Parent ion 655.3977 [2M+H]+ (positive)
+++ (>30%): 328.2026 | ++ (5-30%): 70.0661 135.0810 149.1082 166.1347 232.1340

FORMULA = C19H25N3O2
FRAGMENTS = 328.2026 C19H26N3O2+; 232.1340 C14H18NO2+; 166.1347 C9H16N3+; 149.1082 C9H13N2+; 135.0810 C9H11O+; 70.0661 C4H8N+
SMILES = COc1ccc(C)cc1CC(=O)N1CCCC1c1c(C)n[nH]c1C
INSTRUMENT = Bruker timsTOF Pro 2
COLLISION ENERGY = 40 eV
CCS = 246.2
